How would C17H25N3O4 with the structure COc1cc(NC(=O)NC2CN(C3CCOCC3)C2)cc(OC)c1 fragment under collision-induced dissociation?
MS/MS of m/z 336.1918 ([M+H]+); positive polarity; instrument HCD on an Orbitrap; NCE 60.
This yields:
Large, 30-100%: [56.049, 70.065]
Medium, 5-30%: [42.034, 44.049, 55.054, 58.065, 67.054, 96.080]
